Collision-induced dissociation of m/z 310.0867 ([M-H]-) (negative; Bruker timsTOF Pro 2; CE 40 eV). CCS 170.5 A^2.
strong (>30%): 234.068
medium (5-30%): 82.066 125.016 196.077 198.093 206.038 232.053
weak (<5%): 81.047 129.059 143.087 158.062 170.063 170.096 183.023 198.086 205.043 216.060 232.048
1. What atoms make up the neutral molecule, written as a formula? C15H18ClNO4
2. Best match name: 1-(3-chloro-4-methylbenzoyl)-2-(methoxymethyl)pyrrolidine-2-carboxylic acid
3. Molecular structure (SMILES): COCC1(C(=O)O)CCCN1C(=O)c1ccc(C)c(Cl)c1
